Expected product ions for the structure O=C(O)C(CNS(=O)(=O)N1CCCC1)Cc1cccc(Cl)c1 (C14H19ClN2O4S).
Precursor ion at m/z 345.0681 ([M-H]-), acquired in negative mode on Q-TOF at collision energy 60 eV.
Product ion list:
strong (>30%): 78.974 79.958 80.966 107.977
medium (5-30%): 77.967 149.038
weak (<5%): 63.963 96.961
CCS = 178.6
